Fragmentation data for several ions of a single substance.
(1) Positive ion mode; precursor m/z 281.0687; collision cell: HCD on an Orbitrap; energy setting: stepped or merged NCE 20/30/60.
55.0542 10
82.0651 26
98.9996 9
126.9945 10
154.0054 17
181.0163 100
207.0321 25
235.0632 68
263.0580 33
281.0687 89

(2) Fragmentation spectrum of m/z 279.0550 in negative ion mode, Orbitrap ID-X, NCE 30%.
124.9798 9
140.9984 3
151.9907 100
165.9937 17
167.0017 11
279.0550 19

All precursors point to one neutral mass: 280.0614 from 281.0687 as [M+H]+, 280.0623 from 279.0550 as [M-H]-.
{"formula": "C13H13ClN2O3", "fragments": "from the [M+H]+ precursor, 263.0580 C13H12ClN2O2+, 235.0632 C12H12ClN2O+, 207.0321 C10H8ClN2O+, 181.0163 C8H6ClN2O+, 82.0651 C5H8N+", "smiles": "C1(C(=O)O)CCN(c2noc3ccc(Cl)cc23)CC1"}
